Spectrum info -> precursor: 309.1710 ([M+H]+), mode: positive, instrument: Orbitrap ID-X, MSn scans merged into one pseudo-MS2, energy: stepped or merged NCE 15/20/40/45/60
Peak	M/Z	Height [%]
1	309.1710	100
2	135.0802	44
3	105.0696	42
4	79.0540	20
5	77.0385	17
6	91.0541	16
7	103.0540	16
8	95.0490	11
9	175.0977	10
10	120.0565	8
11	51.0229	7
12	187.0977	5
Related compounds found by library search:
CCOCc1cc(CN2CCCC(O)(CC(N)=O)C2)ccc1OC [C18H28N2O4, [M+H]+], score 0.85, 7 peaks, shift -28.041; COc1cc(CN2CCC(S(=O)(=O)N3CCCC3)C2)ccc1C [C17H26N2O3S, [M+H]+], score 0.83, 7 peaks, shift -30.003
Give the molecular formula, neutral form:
C18H20N4O
What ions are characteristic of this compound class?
91.0541 = benzyl/tropylium, 77.0385 = phenyl
Rings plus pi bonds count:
11
Common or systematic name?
2-cyclopropyl-N-[2-(3-methoxyphenyl)ethyl]pyrazolo[1,5-a]pyrazin-4-amine
2D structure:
COc1cccc(CCNc2nccn3nc(C4CC4)cc23)c1
